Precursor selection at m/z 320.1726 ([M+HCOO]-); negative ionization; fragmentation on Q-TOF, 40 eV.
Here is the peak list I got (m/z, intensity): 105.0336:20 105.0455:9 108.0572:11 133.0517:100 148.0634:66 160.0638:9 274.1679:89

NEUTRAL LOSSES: CH2O2 (formic acid from the adduct) to 274.1679
FORMULA: C14H21N5O
SMILES: N(CC1CCOC(C)(C)C1)c1ccc2nnc(C)n2n1
